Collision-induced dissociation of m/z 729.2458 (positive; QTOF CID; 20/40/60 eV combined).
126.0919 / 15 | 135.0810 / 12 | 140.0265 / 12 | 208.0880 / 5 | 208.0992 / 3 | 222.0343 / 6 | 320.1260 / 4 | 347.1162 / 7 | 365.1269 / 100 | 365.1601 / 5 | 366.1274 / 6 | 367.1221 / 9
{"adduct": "[2M+H]+", "neutral_mass": "364.1190", "formula": "C18H21ClN2O4", "smiles": "O=C(O)C1CCC(NC(=O)C2CC(=O)N(c3ccccc3Cl)C2)CC1"}
